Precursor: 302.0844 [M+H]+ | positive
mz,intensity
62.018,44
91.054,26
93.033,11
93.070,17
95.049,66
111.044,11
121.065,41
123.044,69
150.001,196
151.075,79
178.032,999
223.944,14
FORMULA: C16H15NO3S
FRAGMENTS: 178.032 C9H8NOS+, 151.075 C9H11O2+, 150.001 C7H4NOS+, 123.044 C7H7O2+, 95.049 C6H7O+
RDBE: 10
SMILES: COc1ccccc1OCCSc1nc2ccccc2o1
INSTRUMENT: Orbitrap ID-X
COLLISION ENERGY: 30% (normalized)
